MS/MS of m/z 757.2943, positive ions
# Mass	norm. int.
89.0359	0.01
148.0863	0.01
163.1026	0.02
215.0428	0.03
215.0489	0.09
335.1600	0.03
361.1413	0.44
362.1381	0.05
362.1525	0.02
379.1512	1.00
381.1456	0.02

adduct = [2M+H]+
formula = C19H18N6O3
fragments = 379.1512 C19H19N6O3+, 361.1413 C19H17N6O2+
smiles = O=C(O)c1cc(C(=O)N2CCN(c3ncccn3)CC2)n(-c2ccccc2)n1
instrument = Bruker timsTOF Pro 2
collision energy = 20/40/60 eV combined
ccs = 273.6
